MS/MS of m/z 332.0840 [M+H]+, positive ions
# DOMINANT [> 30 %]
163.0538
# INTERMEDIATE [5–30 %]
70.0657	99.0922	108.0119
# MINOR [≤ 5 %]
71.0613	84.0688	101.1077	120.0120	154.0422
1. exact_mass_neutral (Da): 331.0757
2. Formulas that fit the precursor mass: C16H11F2N3O3 (-0.4 ppm), C13H18ClN3O3S (+3.0 ppm), C19H13N3OS (-3.7 ppm), C14H19ClNO4P (+8.2 ppm), C12H15F2N5S2 (+9.2 ppm); 77 CHNOPSFCl formulas within 10 ppm
3. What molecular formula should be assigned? C13H18ClN3O3S
4. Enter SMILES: Cc1ccc(NC(=O)CN2CCCN(C)S2(=O)=O)cc1Cl
5. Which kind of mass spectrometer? Bruker timsTOF Pro 2
6. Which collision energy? 40 eV
7. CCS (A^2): 175.9
